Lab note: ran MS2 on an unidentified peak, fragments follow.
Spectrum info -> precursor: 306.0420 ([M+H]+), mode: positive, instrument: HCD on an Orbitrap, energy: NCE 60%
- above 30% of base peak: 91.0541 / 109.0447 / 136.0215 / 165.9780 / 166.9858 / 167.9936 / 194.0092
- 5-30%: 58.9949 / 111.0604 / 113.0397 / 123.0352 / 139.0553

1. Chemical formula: C15H12FNOS2
2. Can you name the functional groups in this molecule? thioether; benzene ring; thiazole; aryl fluoride
3. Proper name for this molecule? Bernzothiazole, 2-[2-(2-fluorophenoxy)ethylthio]-
4. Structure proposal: Fc1ccccc1OCCSc1nc2ccccc2s1
